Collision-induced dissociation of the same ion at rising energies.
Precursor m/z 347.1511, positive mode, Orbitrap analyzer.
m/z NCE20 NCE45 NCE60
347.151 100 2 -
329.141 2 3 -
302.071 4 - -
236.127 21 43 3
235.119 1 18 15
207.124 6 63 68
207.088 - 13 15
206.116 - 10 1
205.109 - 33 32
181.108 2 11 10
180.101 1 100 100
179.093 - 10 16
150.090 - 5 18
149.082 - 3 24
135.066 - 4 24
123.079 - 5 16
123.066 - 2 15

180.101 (C8H12N4O+) becomes the base peak at high energy, while 347.151 (C17H20FN4O3+) holds that role at low energy.
ADDUCT: [M+H]+
FORMULA: C17H19FN4O3
SMILES: CC(Oc1ccc(F)cc1)C(=O)Nc1cc(N2CCOCC2)ncn1
